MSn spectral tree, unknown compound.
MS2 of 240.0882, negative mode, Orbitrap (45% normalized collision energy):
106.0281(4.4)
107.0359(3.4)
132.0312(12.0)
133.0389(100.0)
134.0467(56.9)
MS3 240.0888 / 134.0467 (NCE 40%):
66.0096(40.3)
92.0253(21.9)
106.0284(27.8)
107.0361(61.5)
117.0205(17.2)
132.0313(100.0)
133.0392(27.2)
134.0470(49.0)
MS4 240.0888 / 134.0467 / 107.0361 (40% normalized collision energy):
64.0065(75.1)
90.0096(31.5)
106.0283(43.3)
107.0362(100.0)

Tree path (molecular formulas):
C12H10N5O-, minus C7H6O gives C5H4N5-, minus CHN gives C4H3N4-
1. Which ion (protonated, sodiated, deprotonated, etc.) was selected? [M-H]-
2. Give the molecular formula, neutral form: C12H11N5O
3. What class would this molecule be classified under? Purines and purine derivatives
4. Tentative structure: Oc1cccc(CNc2ncnc3nc[nH]c23)c1
5. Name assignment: 3-[(9H-purin-6-ylamino)methyl]phenol
